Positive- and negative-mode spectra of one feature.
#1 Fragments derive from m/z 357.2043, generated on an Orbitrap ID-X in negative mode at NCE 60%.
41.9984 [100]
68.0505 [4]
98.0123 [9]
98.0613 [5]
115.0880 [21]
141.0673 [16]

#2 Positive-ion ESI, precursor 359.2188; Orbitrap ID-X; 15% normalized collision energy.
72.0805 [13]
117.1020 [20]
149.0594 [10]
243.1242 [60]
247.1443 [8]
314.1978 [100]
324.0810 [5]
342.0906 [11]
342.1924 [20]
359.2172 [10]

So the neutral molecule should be 358.2116 from 357.2043 as [M-H]-; 358.2115 from 359.2188 as [M+H]+.
Q: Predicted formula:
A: C18H26N6O2
Q: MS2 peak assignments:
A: from the [M-H]- precursor, 141.0673 C6H9N2O2-, 115.0880 C5H11N2O-, 98.0613 C5H8NO-, 98.0123 C3H2N2O2-, 41.9984 CNO-
Q: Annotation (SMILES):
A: CCCc1c(NC(=O)NC(CCC)C(N)=O)cnn1-c1cc(C)ccn1
